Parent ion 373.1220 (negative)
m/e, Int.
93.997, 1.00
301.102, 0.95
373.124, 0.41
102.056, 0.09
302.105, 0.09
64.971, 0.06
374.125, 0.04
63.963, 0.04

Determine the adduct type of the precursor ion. [M-H]-
Candidate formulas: C13H23N6O3PS (+0.7 ppm), C19H22N2O4S (-2.0 ppm), C22H21F3S (-6.2 ppm), C16H20F6O3 (-6.4 ppm), C9H21ClF2N10S (-9.4 ppm); 118 CHNOPSFCl formulas within 10 ppm
What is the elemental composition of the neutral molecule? C19H22N2O4S
Give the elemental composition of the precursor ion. C19H21N2O4S-
Can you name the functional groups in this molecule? carboxylic acid, sulfonamide, benzene ring
Structure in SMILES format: CN(CCC(=O)O)S(=O)(=O)N1Cc2ccccc2CC1c1ccccc1
Instrument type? Bruker timsTOF Pro 2
CE: 20/40/60 eV combined
CCS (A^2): 185.0
